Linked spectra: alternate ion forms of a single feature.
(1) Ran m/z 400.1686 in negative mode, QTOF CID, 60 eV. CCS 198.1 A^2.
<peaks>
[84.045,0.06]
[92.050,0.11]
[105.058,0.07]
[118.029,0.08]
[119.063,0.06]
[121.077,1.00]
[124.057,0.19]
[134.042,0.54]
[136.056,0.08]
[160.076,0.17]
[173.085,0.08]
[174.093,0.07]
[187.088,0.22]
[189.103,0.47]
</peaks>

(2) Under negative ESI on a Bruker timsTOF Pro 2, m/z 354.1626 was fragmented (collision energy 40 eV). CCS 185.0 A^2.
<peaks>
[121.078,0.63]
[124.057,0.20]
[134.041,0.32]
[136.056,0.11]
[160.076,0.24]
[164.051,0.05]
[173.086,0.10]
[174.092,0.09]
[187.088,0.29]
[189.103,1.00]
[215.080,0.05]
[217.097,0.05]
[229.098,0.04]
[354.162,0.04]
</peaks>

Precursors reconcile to 355.1704 from 400.1686 as [M+HCOO]-, 355.1699 from 354.1626 as [M-H]-.
{"formula": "C20H22FN3O2", "fragments": "from the [M-H]- precursor, 189.103 C11H13N2O-; 187.088 C11H11N2O-; 160.076 C10H10NO-; 134.041 C8H5FN-; 121.078 C7H9N2-", "smiles": "Cc1cc(F)ccc1NCC(=O)NCc1cccc(NC(=O)C2CC2)c1"}
